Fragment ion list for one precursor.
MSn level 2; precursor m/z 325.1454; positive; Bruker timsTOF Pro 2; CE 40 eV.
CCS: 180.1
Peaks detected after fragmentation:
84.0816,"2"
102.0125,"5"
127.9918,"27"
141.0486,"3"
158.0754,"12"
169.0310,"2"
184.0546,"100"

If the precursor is [M+H]+, then M = 325.1454 - 1.0073 = 324.1381 Da.
Elemental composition C13H20N6O2S (+3.9 ppm, RDBE 7), picked from 44 formulas within 10 ppm.
Peak-by-peak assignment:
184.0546 C7H10N3OS+, loss of C6H11N3O
158.0754 C6H12N3S+, loss of C7H9N3O2
141.0486 C6H9N2S+, loss of C7H12N4O2
127.9918 C3H2N3OS+, loss of C10H19N3O
102.0125 C2H4N3S+, loss of C11H17N3O2
Cleaved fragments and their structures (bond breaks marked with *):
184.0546 *C(=O)Nc1nnc(C(C)(C)C)s1
158.0754 *Nc1nnc(C(C)(C)C)s1
141.0486 *c1nnc(C(C)(C)C)s1
127.9918 *C(=O)Nc1nnc(*)s1
Best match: 1-(5-tert-butyl-1,3,4-thiadiazol-2-yl)-3-[2-(3-methyl-1,2,4-oxadiazol-5-yl)propan-2-yl]urea (C13H20N6O2S), SMILES Cc1noc(C(C)(C)NC(=O)Nc2nnc(C(C)(C)C)s2)n1
